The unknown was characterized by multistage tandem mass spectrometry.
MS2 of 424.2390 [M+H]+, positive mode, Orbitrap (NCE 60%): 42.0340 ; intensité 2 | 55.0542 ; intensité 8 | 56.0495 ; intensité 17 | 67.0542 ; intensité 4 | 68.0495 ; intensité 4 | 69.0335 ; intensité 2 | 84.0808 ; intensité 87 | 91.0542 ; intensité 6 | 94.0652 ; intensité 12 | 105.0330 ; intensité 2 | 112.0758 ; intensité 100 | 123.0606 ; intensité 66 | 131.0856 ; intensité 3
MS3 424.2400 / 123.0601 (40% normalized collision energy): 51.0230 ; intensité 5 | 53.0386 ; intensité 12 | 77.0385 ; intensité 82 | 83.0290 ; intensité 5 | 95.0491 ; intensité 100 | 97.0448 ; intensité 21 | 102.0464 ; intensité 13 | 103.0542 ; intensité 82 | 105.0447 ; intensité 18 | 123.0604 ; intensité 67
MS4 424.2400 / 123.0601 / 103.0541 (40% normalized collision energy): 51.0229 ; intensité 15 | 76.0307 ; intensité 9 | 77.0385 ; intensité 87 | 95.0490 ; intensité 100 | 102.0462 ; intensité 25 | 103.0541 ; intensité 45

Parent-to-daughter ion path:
C25H31FN3O2+, minus C17H23N3O2 gives C8H8F+, minus FH gives C8H7+
1. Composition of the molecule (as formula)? C25H30FN3O2
2. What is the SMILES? Cc1ccc(CNC(=O)C2CCN(C(=O)NC3CC(c4ccccc4)C3)CC2)cc1F
